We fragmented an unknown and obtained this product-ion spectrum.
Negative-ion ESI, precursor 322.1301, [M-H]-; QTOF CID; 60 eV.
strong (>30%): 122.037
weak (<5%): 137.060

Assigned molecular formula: C16H21NO6
Which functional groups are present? carboxylic acid; amide; methoxy; benzene ring; morpholine
Elucidated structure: COc1cc(C)ccc1OCC(=O)N1CCOC(CC(=O)O)C1
